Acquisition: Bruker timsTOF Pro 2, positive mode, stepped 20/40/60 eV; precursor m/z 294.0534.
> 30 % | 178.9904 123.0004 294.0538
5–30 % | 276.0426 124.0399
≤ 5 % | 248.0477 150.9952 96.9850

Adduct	[M+H]+
Formula	C14H12ClNO4
Smiles	O=C(O)C1CCN(C(=O)c2cc3cccc(Cl)c3o2)C1
Name	1-(7-chloro-1-benzofuran-2-carbonyl)pyrrolidine-3-carboxylic acid
